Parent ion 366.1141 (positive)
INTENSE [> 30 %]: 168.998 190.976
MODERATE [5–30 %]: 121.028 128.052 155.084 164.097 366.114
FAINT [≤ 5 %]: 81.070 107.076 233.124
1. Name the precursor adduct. [M+Na]+
2. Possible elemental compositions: C19H21NO3S (+1.9 ppm), C17H18FN5S (-5.3 ppm), C13H26ClNO5S (+8.3 ppm); 63 CHNOPSFCl formulas within 10 ppm
3. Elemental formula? C19H21NO3S
4. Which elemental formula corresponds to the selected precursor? C19H21NNaO3S+
5. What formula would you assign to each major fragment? 190.976 C7H4NaO3S+
6. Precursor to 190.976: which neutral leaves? C12H17N
7. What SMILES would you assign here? CC1CN(C(=O)c2ccccc2S(=O)(=O)C(C)C)c2ccccc21
8. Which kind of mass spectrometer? Bruker timsTOF Pro 2
9. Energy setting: 40 eV
10. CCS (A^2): 184.2
